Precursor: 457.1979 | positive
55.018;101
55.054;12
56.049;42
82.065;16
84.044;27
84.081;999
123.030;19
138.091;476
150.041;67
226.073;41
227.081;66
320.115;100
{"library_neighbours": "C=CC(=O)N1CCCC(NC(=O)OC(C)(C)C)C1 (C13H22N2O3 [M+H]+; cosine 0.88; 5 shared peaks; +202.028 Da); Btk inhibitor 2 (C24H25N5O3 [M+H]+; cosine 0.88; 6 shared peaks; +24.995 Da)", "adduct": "[M+H]+", "candidate_formulas": "C25H24N6O3 (-0.8 ppm), C19H29ClF4N4O2 (-2.0 ppm), C14H26F2N8O7 (+3.0 ppm), C18H29N6O6P (+4.4 ppm), C19H34F2N2O4S2 (-4.8 ppm); 104 CHNOPSFCl formulas within 5 ppm", "formula": "C25H24N6O3", "fragments": "320.115 C17H14N5O2+, 150.041 C5H4N5O+, 138.091 C8H12NO+, 84.081 C5H10N+, 55.018 C3H3O+", "diagnostic_ions": "84.081 = tetrahydropyridinium (piperidine type)", "rdbe": "17", "groups": "amide, benzene ring, piperidine, imidazole, pyrimidine", "smiles": "c12c(N)ncnc1n(C1CCCN(C(=O)C=C)C1)c(=O)n2-c1ccc(Oc2ccccc2)cc1", "instrument": "Orbitrap ID-X", "collision_energy": "60% (normalized)"}
